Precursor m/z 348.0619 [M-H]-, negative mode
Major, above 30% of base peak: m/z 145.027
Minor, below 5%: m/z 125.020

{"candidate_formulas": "C10H13ClFN7O4 (-2.8 ppm), C11H16F4NO5P (-3.0 ppm), C13H14F3N3O3S (-4.6 ppm), C9H20ClN3O7S (-5.4 ppm), C13H17FNO7P (-10.0 ppm); 107 CHNOPSFCl formulas within 10 ppm", "formula": "C13H14F3N3O3S", "fragments": "145.027 C7H4F3-", "smiles": "CC(C)(C)c1nc(NS(=O)(=O)c2ccccc2C(F)(F)F)no1", "instrument": "Bruker timsTOF Pro 2", "collision_energy": "60 eV", "ccs": "172.6"}
